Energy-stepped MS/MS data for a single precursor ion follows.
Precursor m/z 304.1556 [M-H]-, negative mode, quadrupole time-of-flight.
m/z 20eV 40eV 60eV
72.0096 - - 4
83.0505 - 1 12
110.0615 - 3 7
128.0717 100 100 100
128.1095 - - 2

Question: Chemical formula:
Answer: C17H23NO4
Question: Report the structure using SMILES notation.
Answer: CCC(CNC(=O)C1CCCCO1)(C(=O)O)c1ccccc1
